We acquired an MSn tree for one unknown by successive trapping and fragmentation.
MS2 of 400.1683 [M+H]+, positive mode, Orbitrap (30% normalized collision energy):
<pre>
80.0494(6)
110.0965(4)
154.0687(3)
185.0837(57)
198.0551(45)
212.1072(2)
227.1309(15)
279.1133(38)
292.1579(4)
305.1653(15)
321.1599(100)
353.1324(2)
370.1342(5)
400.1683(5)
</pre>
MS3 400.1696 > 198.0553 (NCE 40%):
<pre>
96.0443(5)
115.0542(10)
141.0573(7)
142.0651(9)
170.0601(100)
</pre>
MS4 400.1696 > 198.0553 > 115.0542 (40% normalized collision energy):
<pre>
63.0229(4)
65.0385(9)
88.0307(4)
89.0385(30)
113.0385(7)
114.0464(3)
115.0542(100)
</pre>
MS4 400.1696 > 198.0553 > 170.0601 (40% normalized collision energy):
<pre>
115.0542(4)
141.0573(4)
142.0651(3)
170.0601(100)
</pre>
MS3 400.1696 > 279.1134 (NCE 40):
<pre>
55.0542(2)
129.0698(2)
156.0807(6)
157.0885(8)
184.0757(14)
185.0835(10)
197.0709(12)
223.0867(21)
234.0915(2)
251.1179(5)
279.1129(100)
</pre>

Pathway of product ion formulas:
C21H26N3O3S+ -(C9H18N2OS)-> C12H8NO2+ -(CO)-> C11H8NO+
C21H26N3O3S+ -(C4H11NOS)-> C17H15N2O2+
Q: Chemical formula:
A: C21H25N3O3S
Q: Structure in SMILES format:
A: CN=S1(=O)CCCC2(CCCN2C(=O)c2cccc(Oc3ccccn3)c2)C1
